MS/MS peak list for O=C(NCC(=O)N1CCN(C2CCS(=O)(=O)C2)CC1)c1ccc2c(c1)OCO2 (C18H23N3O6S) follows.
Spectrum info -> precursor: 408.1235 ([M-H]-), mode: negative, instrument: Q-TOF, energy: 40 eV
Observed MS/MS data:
290.1154 <100%> C14H16N3O4-
204.0296 <75%>
176.0352 <13%> C9H6NO3-
175.0273 <14%>
160.0393 <12%>
148.0389 <9%> C8H6NO2-
132.0454 <9%> C8H6NO-
121.0299 <26%> C7H5O2-
120.0240 <8%>
117.0021 <86%> C4H5O2S-
78.9857 <9%> CH3O2S-
69.0355 <30%> C4H5O-
